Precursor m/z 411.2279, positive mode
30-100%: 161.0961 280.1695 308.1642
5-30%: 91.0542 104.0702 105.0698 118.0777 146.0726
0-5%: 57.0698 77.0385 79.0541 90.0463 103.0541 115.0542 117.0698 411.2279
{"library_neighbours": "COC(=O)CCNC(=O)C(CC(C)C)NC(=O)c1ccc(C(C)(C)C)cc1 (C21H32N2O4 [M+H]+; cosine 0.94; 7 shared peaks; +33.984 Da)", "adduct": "[M+H]+", "candidate_formulas": "C24H30N2O4 (+0.2 ppm), C16H34N4O6S (+1.7 ppm), C23H35ClO4 (-4.3 ppm); 38 CHNOPSFCl formulas within 5 ppm", "formula": "C24H30N2O4", "smiles": "COC(=O)CCNC(=O)C(Cc1ccccc1)NC(=O)c1ccc(C(C)(C)C)cc1", "instrument": "Orbitrap ID-X, MSn scans merged into one pseudo-MS2", "collision_energy": "stepped or merged NCE 15/20/40/60"}
